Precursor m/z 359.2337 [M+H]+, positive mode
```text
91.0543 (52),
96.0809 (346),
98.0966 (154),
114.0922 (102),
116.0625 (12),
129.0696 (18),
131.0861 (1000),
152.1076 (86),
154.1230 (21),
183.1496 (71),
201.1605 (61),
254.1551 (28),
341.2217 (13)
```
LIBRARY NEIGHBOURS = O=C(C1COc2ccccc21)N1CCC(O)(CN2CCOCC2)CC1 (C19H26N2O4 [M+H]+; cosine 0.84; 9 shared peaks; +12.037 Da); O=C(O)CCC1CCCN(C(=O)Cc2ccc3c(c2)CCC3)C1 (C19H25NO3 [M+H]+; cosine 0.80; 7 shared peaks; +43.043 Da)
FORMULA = C21H30N2O3
PRECURSOR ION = C21H31N2O3+
DIAGNOSTIC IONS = 91.0543 = benzyl/tropylium
SMILES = O=C(C1CCCc2ccccc21)N1CCC(O)(CN2CCOCC2)CC1
NAME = 4-[(morpholin-4-yl)methyl]-1-(1,2,3,4-tetrahydronaphthalene-1-carbonyl)piperidin-4-ol
INSTRUMENT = Bruker timsTOF Pro 2
COLLISION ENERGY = 40 eV
CCS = 187.0
